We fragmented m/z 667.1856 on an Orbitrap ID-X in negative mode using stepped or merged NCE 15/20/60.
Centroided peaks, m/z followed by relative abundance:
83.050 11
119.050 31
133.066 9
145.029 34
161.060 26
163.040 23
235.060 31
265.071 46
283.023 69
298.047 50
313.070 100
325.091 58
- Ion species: [M+HCOO]-
- MolecularFormula: C29H34O15
- Enter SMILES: COc1ccc(-c2cc(=O)c3c(O)c(OC)c(OC4OC(CO)C(O)C(O)C4OC4OC(C)C(O)C(O)C4O)cc3o2)cc1
